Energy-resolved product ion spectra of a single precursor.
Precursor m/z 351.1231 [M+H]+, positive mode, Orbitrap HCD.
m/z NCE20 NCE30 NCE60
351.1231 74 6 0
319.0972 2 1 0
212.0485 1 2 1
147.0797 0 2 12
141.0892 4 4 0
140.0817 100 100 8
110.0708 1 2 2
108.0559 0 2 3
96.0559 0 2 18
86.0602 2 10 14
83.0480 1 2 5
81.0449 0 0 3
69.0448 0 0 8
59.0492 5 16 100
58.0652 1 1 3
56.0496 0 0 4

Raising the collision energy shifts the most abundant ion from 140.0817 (C6H10N3O+) to 59.0492 (C3H7O+).
fragments	140.0817 C6H10N3O+, 96.0559 C4H6N3+, 59.0492 C3H7O+
formula	C14H18N6O3S
smiles	COCCn1cc(NS(=O)(=O)c2cnc3c(c2)c(C)nn3C)cn1
